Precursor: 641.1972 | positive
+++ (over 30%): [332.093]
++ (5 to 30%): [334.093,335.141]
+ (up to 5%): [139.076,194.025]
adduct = [2M+Na]+
formula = C15H19NO4S
fragments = 332.093 C15H19NNaO4S+
smiles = O(C)CC(NS(=O)(=O)c1ccc(C)cc1)c1ccc(C)o1
instrument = Bruker timsTOF Pro 2
collision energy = 20 eV
ccs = 246.6
